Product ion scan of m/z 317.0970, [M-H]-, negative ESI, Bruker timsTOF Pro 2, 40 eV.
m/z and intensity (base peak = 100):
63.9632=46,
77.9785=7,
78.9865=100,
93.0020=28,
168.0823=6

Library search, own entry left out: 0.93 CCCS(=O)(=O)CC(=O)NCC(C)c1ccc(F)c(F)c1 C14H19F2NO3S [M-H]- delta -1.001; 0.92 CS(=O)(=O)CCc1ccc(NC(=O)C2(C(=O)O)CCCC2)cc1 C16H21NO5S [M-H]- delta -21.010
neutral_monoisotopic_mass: 318.1038
Formulas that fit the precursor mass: C16H18N2O3S (+1.5 ppm), C10H19N6O2PS (+4.7 ppm), C9H18F3N4O3P (-8.1 ppm); 64 CHNOPSFCl formulas within 10 ppm
Determine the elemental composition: C16H18N2O3S
Note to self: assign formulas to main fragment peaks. 93.0020 C2H5O2S-; 78.9865 CH3O2S-; 63.9632 O2S-
In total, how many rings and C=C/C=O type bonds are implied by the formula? 9
Substructures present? amide, sulfone, benzene ring, pyridine
Output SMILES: CS(=O)(=O)CCNC(=O)c1cc(C2CC2)nc2ccccc12
